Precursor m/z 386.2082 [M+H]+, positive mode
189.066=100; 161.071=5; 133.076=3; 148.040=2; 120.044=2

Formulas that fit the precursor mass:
C14H24F5N7 (-1.1 ppm), C21H27N3O4 (+2.0 ppm), C13H32ClN7O2S (-4.5 ppm), C22H28FN3S (+5.5 ppm), C18H37Cl2NOS (+9.4 ppm); 62 CHNOPSFCl formulas within 10 ppm
Empirical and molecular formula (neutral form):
C21H27N3O4
Ion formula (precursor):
C21H28N3O4+
Peak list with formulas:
189.066 C10H9N2O2+, 161.071 C9H9N2O+, 133.076 C8H9N2+
Any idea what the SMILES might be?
C1CN(C(=O)c2cn(C)nc2-c2ccc(C)o2)CC2CCC(CC(=O)O)CC12
Which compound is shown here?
2-{2-[1-methyl-3-(5-methylfuran-2-yl)-1H-pyrazole-4-carbonyl]-decahydroisoquinolin-6-yl}acetic acid
Instrument:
Bruker timsTOF Pro 2
Collision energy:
40 eV
Collision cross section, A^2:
198.2
